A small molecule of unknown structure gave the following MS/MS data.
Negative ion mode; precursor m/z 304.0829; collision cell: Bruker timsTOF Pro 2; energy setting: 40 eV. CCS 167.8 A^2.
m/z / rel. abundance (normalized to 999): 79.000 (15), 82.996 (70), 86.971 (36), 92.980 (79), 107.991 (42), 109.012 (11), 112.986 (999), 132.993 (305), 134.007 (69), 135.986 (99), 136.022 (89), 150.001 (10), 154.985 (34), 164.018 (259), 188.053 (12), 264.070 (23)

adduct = [M-H]-
fragments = 164.018 C8H6NOS-; 132.993 C5H3F2S-; 112.986 C5H2FS-
formula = C13H17F2NO3S
rdbe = 5
smiles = O=C(NCCC1(O)CCCOC1)c1ccsc1C(F)F
